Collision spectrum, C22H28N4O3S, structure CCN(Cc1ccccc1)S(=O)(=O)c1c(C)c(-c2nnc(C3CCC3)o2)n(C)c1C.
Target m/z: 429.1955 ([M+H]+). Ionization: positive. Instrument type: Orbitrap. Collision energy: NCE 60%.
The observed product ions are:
m/z | RelativeIntensity | Annotation
:-: | :-: | :-:
91.0542 | 100 | C7H7+
198.0220 | 87 | 
150.0549 | 60 | 
152.0706 | 28 | 
333.1268 | 25 | 
218.0926 | 24 | 
203.1054 | 22 | 
246.1239 | 20 | 
202.0975 | 19 | C11H12N3O+
56.0495 | 19 | C3H6N+
106.0650 | 14 | C7H8N+
55.0542 | 13 | C4H7+
195.0223 | 11 | 
149.0709 | 11 | 
236.0492 | 11 | 
134.0600 | 11 | 
65.0385 | 11 | 
165.0660 | 10 | 
137.0710 | 9 | 
231.1368 | 8 | 
